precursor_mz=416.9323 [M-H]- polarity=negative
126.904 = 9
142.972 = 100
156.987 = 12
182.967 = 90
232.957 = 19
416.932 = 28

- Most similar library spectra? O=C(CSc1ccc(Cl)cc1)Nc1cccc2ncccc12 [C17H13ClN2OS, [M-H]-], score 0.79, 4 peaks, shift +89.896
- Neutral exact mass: 417.9404
- Anyone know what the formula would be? C14H12ClIN2OS
- Any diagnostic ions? 126.904 = iodide
- What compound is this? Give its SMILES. Cc1cc(I)cnc1NC(=O)CSc1ccc(Cl)cc1
- Instrument: Orbitrap ID-X
- Energy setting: NCE 20
